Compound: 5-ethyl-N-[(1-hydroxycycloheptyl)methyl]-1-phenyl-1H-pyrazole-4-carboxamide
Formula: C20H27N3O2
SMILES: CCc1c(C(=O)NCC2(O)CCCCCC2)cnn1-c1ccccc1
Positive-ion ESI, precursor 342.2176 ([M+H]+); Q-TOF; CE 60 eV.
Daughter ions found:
strong (>30%): 184.0640 199.0875
medium (5-30%): 77.0390 81.0718 104.0495 116.0504 129.0588 130.0657 132.0811 144.0812 145.0530 145.0763 155.0610 156.0695 171.0560 183.0561
Collision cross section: 271.5
